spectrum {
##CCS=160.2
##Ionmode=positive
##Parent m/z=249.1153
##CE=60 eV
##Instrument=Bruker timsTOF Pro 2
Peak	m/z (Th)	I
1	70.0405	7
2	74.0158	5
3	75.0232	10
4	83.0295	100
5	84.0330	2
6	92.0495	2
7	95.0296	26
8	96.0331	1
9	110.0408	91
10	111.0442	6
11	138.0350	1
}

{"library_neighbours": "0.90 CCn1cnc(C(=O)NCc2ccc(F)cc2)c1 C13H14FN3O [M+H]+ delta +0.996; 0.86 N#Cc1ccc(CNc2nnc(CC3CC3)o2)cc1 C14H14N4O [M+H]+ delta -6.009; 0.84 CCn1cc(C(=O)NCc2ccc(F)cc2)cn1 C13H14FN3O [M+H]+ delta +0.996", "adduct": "[M+H]+", "formula": "C12H13FN4O", "smiles": "CC(CC(=O)Nc1ccc(F)cc1)n1cncn1"}
